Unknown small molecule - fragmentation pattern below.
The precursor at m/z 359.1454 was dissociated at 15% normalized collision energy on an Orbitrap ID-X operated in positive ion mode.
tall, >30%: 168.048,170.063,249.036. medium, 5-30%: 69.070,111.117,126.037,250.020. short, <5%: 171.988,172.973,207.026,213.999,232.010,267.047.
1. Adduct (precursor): [M+H]+
2. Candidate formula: C16H26N2O3S2
3. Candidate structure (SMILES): c1cc(S(=O)(=O)NC2CCCCCCC2)sc1CCNC(C)=O
